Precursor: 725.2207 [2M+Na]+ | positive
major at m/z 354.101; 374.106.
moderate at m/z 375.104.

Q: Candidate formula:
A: C17H19ClFN3O2
Q: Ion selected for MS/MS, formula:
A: C34H38Cl2F2N6NaO4+
Q: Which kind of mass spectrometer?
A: Bruker timsTOF Pro 2
Q: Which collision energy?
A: 40 eV
Q: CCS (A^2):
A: 271.8
